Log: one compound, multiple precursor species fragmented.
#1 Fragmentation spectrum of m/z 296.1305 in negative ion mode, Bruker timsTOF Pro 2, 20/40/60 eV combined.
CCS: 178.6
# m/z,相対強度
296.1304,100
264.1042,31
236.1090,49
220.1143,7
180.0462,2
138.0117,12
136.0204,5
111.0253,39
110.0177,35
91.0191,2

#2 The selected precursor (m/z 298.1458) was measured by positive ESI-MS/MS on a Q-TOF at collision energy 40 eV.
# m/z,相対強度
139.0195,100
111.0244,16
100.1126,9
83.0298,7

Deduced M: 297.1378 from 296.1305 as [M-H]-; 297.1385 from 298.1458 as [M+H]+.
FORMULA	C15H20FNO4
FRAGMENTS	from the [M-H]- precursor, 264.1042 C14H15FNO3-, 236.1090 C13H15FNO2-, 138.0117 C7H3FO2-, 111.0253 C6H4FO-, 110.0177 C6H3FO-
SMILES	COC(=O)C(CC(C)CC)NC(=O)c1ccc(O)c(F)c1
